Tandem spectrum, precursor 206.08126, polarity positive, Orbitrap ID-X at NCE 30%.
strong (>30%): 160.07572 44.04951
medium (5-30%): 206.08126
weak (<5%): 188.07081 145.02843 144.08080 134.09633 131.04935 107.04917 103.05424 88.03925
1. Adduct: [M+H]+
2. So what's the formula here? C11H11NO3
3. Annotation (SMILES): CN1CC(C(=O)O)c2ccccc2C1=O
